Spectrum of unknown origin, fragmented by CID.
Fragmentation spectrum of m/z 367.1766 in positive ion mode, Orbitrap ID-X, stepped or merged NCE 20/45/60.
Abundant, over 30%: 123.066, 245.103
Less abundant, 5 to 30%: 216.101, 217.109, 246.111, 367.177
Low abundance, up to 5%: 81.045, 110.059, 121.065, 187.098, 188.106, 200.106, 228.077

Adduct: [M+H]+
Neutral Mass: 366.1692
Fragments: 245.103 C12H13N4O2+; 217.109 C11H13N4O+; 123.066 C5H7N4+
Formula: C20H22N4O3
Class: Phenol ethers / Anisoles
Smiles: c1(Cc2cnc(N)nc2N)ccc(OCc2ccc(OC)cc2)c(OC)c1
